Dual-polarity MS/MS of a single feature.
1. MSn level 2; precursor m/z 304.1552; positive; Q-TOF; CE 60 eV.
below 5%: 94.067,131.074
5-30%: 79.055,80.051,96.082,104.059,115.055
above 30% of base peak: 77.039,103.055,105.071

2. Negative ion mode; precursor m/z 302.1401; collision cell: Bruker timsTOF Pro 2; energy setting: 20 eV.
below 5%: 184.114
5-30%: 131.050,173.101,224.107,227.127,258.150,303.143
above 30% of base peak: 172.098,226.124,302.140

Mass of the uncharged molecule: 303.1479 from 304.1552 as [M+H]+; 303.1474 from 302.1401 as [M-H]-.
- Which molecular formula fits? C17H21NO4
- MS2 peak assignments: from the [M+H]+ precursor, 115.055 C9H7+; 105.071 C8H9+; 103.055 C8H7+; 96.082 C6H10N+; 77.039 C6H5+
- Top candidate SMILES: COCC1(C(=O)O)CCCN(C(=O)C2Cc3ccccc32)C1
- Known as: 1-{bicyclo[4.2.0]octa-1,3,5-triene-7-carbonyl}-3-(methoxymethyl)piperidine-3-carboxylic acid
